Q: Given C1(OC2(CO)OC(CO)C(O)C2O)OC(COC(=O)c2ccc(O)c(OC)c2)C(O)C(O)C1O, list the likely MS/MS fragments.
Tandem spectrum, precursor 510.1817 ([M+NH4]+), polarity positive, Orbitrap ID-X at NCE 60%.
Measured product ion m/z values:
mz:151.0390 int:100, mz:85.0282 int:6, mz:125.0596 int:5, mz:69.0332 int:5, mz:81.0332 int:4, mz:169.0499 int:3, mz:111.0439 int:3, mz:93.0333 int:2.
